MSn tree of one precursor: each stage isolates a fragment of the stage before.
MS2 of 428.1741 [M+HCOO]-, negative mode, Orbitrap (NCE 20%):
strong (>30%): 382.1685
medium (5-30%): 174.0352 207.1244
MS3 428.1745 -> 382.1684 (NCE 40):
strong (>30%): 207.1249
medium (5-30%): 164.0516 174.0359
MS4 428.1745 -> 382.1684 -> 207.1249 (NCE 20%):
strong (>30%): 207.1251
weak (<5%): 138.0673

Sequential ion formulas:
C21H23FN5O4- -(CH2O2)-> C20H21FN5O2- -(C10H6FNO)-> C10H15N4O-
Question: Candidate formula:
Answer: C20H22FN5O2
Question: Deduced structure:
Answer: CC(=O)Nc1cn[nH]c1C1CCCN(C(=O)Cc2c[nH]c3cc(F)ccc23)C1
